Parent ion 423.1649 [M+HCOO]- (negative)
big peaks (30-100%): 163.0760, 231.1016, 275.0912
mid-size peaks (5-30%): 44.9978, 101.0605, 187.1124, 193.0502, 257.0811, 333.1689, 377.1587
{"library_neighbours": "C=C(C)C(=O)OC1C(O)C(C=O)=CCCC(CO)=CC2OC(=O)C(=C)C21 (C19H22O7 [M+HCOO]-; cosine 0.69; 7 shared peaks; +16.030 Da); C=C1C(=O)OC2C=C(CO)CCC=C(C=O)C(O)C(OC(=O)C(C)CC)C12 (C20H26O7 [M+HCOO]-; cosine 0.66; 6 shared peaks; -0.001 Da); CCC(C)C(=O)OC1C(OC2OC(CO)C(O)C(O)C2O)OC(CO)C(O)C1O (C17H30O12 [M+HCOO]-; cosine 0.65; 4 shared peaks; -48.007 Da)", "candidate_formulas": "C20H26O7 (-3.1 ppm), C24H26O2S (+3.6 ppm), C14H30ClF2N2O3P (+4.3 ppm); 46 CHNOPSFCl formulas within 5 ppm", "formula": "C20H26O7", "precursor_ion": "C21H27O9-", "rdbe": "8", "np_class": "Terpenoids / Sesquiterpenoids", "smiles": "C1(=O)CC2C(=C)C(=O)OC2C(OC(=O)C(C)CC)C(O)(C(=O)C=CC)C1C", "reported_from": "Ratibida columnifera", "instrument": "Orbitrap ID-X", "collision_energy": "15% (normalized)"}
